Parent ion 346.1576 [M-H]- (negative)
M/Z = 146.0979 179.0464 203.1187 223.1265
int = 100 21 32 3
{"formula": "C18H22FN3O3", "smiles": "CC(C)(CNC(=O)CNC(=O)NCc1ccco1)c1ccccc1F", "instrument": "Bruker timsTOF Pro 2", "collision_energy": "stepped 20/40/60 eV", "ccs": "183.7"}
